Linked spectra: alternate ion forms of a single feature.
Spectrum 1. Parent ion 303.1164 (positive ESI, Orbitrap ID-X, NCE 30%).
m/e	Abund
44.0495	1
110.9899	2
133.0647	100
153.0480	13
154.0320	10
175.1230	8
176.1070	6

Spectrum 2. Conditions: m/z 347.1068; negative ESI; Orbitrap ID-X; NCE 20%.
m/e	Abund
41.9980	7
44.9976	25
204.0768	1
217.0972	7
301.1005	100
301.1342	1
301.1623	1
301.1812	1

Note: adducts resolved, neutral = 302.1091 from 303.1164 as [M+H]+; 302.1086 from 347.1068 as [M+HCOO]-.
{"formula": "C16H18N2O2S", "fragments": "from the [M+HCOO]- precursor, 301.1005 C16H17N2O2S-; 217.0972 C12H13N2O2-; 41.9980 CNO-", "smiles": "O=C(NCCNC(=O)c1cccs1)c1ccc(CC)cc1"}
